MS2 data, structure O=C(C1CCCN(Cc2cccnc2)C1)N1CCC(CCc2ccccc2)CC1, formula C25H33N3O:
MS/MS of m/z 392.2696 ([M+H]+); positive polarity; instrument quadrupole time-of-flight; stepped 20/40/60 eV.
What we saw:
LOW, <5%: [110.061 [C6H8NO+] / 131.086 [C10H11+] / 171.118 [C13H15+] / 188.144 [C13H18N+] / 244.169 [C16H22NO+]]
MID, 5-30%: [91.055 [C7H7+] / 94.065 [C6H8N+] / 117.070 [C9H9+] / 135.092 [C8H11N2+] / 190.160 [C13H20N+] / 203.119 [C12H15N2O+] / 216.139 [C14H18NO+] / 299.212 [C19H27N2O+]]
HIGH, >30%: [92.050 [C6H6N+] / 175.124 [C11H15N2+] / 392.270 [C25H34N3O+]]
CCS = 208.2
